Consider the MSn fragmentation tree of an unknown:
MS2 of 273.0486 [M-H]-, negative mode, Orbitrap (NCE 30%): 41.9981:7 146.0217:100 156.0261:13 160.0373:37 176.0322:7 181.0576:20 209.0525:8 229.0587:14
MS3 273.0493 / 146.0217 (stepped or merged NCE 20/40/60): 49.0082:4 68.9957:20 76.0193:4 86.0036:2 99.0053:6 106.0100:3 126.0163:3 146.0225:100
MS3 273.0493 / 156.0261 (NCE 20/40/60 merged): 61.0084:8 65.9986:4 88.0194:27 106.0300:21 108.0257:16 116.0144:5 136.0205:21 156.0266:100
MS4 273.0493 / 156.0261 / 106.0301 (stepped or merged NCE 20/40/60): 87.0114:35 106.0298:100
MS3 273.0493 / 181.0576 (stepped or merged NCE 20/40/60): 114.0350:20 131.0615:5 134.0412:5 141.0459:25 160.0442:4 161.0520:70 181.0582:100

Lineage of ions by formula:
C11H8F3N2O3-, minus C5H5NO3 gives C6H3F3N-
C11H8F3N2O3-, minus C4H4FNO2 gives C7H4F2NO-, minus CF2 gives C6H4NO-
C11H8F3N2O3-, minus C2HFO3 gives C9H7F2N2-
Formula: C11H9F3N2O3
Smiles: FC(F)(F)c1ccc(C(=O)NC2(C(=O)O)CC2)nc1
